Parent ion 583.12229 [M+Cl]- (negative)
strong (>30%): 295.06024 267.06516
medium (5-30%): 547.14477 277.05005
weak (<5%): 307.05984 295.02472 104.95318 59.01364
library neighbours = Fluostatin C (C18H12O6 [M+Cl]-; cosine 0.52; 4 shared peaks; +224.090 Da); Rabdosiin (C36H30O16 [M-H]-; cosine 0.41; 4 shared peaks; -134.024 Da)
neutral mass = 548.1530
candidate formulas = C26H28O13 (-0.2 ppm), C26H25ClN8O2S (+3.5 ppm), C24H26F6N4S2 (+4.7 ppm); 335 CHNOPSFCl formulas within 5 ppm
formula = C26H28O13
diagnostic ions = 59.01364 = acetate or sugar cross-ring ion
class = Isoflavonoids
smiles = OC1C(O)C(COC2OCC(O)C(O)C2O)OC(c2c(O)ccc3c(=O)c(-c4ccc(O)cc4)coc23)C1O
name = Puerarin 6''-O-xyloside
reported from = Pueraria montana
instrument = Orbitrap ID-X
collision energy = stepped or merged NCE 15/20/60
